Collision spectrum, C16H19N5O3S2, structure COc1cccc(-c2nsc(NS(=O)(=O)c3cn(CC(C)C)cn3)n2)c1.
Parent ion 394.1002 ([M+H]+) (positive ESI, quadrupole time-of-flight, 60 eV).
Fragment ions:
1) 103.0417; 10.0%
2) 130.9914; 37.3%
3) 133.0526; 82.8%
4) 135.0138; 15.4%
5) 165.0247; 100.0%
6) 166.0321; 51.8%
7) 187.0540; 10.3%
8) 208.0544; 9.6%
